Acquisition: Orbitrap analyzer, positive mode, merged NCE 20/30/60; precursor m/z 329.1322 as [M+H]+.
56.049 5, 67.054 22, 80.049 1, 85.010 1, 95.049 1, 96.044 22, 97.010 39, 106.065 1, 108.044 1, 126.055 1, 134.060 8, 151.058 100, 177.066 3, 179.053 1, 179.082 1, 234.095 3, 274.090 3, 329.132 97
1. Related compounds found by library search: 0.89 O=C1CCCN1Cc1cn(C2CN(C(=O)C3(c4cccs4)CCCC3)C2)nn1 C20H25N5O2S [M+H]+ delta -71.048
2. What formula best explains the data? C18H20N2O2S
3. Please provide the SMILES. O=C(N1CC(Oc2cccnc2)C1)C1(c2cccs2)CCCC1
